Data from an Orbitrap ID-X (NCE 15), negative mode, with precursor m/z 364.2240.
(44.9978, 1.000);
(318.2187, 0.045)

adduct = [M+HCOO]-
candidate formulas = C18H29N3O2 (-0.6 ppm), C13H30ClN7 (+2.1 ppm), C11H29N9S (-2.7 ppm), C15H30FN3O3 (-4.1 ppm), C11H26FN9O (+4.3 ppm)
formula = C18H29N3O2
fragments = 318.2187 C18H28N3O2-
smiles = CCCCOc1ccc(NC(=O)NCC2CCN(C)CC2)cc1
